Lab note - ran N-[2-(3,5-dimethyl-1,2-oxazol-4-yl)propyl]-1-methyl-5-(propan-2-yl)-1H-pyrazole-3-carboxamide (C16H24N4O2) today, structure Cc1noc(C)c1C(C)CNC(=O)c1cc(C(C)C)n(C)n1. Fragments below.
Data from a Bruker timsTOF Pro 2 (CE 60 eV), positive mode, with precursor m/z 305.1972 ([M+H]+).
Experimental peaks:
80.0494	72
81.0448	111
93.0449	70
96.0810	47
107.0606	93
108.0684	488
136.0633	441
151.0869	999
